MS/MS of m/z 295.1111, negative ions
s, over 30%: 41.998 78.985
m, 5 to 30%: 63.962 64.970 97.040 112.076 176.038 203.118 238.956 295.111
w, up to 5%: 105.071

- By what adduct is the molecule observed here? [M-H]-
- Molecular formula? C14H20N2O3S
- Diagnostic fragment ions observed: 41.998 = cyanate
- Top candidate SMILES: Cc1cccc(CNC2(C(N)=O)CCS(=O)(=O)CC2)c1
- Instrument: Orbitrap ID-X
- Collision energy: NCE 30
